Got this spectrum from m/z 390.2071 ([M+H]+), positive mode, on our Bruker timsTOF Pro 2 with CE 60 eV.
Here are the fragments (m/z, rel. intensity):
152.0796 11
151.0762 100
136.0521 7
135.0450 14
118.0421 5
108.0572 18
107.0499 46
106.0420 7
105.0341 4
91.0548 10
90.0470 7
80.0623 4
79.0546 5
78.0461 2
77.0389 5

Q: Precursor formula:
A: C25H28NO3+
Q: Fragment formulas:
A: 151.0762 C9H11O2+, 136.0521 C8H8O2+, 135.0450 C8H7O2+, 107.0499 C7H7O+, 91.0548 C7H7+
Q: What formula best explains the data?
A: C25H27NO3
Q: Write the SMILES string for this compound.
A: O(C)c1ccc(CN(C)C(=O)CC(c2ccccc2)c2ccccc2)cc1OC
